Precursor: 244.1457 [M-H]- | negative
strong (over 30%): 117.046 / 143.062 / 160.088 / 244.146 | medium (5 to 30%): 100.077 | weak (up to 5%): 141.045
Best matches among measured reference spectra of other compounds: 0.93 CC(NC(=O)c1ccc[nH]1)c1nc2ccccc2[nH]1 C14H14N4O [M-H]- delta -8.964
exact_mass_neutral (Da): 245.1528
Anyone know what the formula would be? C14H19N3O
Looking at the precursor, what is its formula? C14H18N3O-
Rings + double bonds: 7
Identify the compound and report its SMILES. c12ccccc1[nH]c(C(C)NC(=O)CCCC)n2
Instrument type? Bruker timsTOF Pro 2
Energy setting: 20/40/60 eV combined
Collision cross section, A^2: 164.4
